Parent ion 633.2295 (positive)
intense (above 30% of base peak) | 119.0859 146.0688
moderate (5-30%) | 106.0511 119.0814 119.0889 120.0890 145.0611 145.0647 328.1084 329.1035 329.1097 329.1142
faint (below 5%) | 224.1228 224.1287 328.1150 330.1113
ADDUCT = [2M+Na]+
FORMULA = C15H19N3O2S
FRAGMENTS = 146.0688 C6H9N3Na+, 119.0859 C9H11+
SMILES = Cc1ccc(CS(=O)(=O)Cc2nc(C3CC3)n[nH]2)cc1C
INSTRUMENT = Bruker timsTOF Pro 2
COLLISION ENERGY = 60 eV
CCS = 251.8
